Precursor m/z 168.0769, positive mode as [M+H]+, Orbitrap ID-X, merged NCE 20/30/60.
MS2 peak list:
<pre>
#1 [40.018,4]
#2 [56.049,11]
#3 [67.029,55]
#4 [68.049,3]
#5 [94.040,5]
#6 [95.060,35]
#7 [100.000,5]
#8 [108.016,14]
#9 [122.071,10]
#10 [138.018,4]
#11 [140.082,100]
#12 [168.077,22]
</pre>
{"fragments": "140.082 C6H10N3O+; 122.071 C6H8N3+; 94.040 C4H4N3+", "formula": "C7H9N3O2", "rdbe": "5", "groups": "carboxylic acid", "smiles": "CCNc1cncc(C(=O)O)n1"}
